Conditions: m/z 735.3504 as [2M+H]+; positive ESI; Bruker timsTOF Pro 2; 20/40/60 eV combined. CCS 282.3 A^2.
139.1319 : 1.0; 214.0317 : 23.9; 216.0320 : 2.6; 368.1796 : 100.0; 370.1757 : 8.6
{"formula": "C21H25N3OS", "rdbe": "11", "smiles": "O=C(c1ccc(Sc2ccccn2)cc1)N1C2CCC1CN(CC)CC2"}
